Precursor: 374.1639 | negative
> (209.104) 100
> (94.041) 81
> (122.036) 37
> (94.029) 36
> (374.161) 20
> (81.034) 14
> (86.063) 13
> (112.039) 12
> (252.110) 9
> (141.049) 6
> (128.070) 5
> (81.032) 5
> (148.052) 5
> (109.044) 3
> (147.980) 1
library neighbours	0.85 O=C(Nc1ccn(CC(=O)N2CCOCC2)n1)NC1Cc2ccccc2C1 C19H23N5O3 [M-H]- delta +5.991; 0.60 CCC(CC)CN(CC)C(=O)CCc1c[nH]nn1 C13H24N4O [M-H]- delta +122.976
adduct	[M-H]-
formula	C18H22FN5O3
precursor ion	C18H21FN5O3-
fragments	209.104 C9H13N4O2-, 122.036 C5H4N3O-, 94.041 C4H4N3-
smiles	O=C(NCCc1cccc(F)c1)Nc1ccn(CC(=O)N2CCOCC2)n1
instrument	Bruker timsTOF Pro 2
collision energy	20/40/60 eV combined
ccs	194.0
